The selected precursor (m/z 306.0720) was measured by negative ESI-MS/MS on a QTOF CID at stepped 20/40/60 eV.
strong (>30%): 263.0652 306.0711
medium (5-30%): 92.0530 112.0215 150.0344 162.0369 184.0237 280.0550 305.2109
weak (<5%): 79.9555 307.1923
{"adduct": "[M-H]-", "formula": "C14H14FN3O2S", "smiles": "NC(=O)NC(=O)CN(Cc1cccs1)c1ccc(F)cc1"}
